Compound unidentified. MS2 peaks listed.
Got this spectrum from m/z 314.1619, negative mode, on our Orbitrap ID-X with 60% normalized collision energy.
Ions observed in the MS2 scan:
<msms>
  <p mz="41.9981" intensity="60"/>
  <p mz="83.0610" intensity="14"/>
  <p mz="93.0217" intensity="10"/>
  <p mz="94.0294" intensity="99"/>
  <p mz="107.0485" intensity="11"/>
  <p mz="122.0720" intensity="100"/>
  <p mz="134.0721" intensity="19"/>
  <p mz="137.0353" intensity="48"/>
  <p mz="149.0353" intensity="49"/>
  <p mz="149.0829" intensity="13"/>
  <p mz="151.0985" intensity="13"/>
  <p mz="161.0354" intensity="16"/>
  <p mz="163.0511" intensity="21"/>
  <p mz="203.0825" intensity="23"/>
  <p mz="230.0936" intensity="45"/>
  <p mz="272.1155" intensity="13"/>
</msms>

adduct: [M-H]-
formula: C16H21N5O2
smiles: CC(C)n1cnnc1C1CCN(C(=O)c2cncc(O)c2)CC1
